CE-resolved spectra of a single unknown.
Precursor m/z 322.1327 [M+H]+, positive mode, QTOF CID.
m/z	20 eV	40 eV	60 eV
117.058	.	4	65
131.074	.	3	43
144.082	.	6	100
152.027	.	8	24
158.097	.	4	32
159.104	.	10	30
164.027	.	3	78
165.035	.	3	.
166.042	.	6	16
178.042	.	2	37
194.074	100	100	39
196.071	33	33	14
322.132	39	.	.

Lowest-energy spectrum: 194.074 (C11H13ClN+) on top. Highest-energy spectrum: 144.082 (C10H10N+) on top.
FORMULA: C16H20ClN3O2
SMILES: CC1(C)CN(CC(=O)N2CCNC(=O)C2)c2cccc(Cl)c21
